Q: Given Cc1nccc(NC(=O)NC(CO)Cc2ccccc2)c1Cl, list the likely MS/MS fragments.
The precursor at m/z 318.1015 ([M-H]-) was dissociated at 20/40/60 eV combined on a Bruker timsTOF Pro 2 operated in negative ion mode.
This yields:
- large: 105.046,141.022
- medium: 176.071
- small: 104.038
Collision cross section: 187.4
